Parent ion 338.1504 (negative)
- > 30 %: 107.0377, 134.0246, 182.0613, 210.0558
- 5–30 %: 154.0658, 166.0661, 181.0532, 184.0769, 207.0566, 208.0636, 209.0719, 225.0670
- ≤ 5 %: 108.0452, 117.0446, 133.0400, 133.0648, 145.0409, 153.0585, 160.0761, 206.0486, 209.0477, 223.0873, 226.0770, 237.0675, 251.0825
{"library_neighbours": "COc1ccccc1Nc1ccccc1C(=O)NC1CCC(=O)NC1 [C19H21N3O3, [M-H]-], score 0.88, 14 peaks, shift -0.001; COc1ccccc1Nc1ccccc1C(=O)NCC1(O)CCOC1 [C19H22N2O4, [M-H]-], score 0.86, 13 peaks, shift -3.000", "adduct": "[M-H]-", "candidate_formulas": "C7H21F4N9S (0.0 ppm), C15H25F3NO2P (+0.5 ppm), C19H21N3O3 (-1.8 ppm), C16H22FN3O4 (-5.2 ppm), C16H28ClF2NS (-6.6 ppm); 45 CHNOPSFCl formulas within 10 ppm", "formula": "C19H21N3O3", "smiles": "COc1ccccc1Nc1ccccc1C(=O)N1CCC(C(N)=O)C1", "instrument": "Bruker timsTOF Pro 2", "collision_energy": "60 eV", "ccs": "178.7"}
